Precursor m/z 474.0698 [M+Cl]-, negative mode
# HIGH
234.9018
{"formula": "C21H22BrN5O", "groups": "amide; benzene ring; piperidine; aryl bromide", "smiles": "NC(=O)C1CCN(c2nnc(-c3cccc(Br)c3)n2Cc2ccccc2)CC1", "instrument": "Orbitrap ID-X", "collision_energy": "NCE 20%"}
